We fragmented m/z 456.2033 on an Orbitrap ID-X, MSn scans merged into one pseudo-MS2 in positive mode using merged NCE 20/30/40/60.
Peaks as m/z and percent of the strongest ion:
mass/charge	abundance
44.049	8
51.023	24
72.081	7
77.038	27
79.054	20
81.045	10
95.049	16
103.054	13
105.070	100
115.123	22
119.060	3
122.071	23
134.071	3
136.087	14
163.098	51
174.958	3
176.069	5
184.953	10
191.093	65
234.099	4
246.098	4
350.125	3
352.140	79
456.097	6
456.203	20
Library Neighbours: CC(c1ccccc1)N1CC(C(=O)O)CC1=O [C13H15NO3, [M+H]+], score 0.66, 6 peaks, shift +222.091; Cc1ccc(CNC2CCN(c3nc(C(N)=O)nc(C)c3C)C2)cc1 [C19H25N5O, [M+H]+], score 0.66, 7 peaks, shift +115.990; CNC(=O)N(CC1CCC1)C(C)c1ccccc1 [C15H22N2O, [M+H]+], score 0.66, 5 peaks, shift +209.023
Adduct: [M+H]+
Neutral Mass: 455.1957
Formula: C26H25N5O3
Diagnostic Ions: 77.038 = phenyl
Rdbe: 17
Groups: ketone; benzene ring; imidazole; pyrimidine
Smiles: Cc1c(C)n2c3c(=O)n(CC(=O)c4ccccc4)c(=O)n(C)c3nc2n1C(C)c1ccccc1
